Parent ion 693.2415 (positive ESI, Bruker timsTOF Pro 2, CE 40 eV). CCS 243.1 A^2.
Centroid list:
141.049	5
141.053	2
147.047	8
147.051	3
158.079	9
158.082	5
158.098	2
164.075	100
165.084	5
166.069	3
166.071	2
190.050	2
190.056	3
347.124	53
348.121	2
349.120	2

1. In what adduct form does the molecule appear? [2M+H]+
2. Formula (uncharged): C15H20F2N2O3S
3. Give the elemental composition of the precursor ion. C30H41F4N4O6S2+
4. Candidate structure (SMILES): O=C(NCCc1ccc(F)c(F)c1)NCC1CCS(=O)(=O)CC1
